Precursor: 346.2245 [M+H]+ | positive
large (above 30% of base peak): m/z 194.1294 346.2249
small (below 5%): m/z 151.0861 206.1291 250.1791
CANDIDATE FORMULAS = C9H29FN9O2P (+1.8 ppm), C18H27N5O2 (+2.2 ppm), C15H31ClF3N3 (+3.9 ppm); 19 CHNOPSFCl formulas within 10 ppm
FORMULA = C18H27N5O2
FRAGMENTS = 194.1294 C10H16N3O+
SMILES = Cc1cc(CN2CCN(CC3CCOC3c3ccnn3C)CC2)on1
INSTRUMENT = Bruker timsTOF Pro 2
COLLISION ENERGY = 20 eV
CCS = 173.6
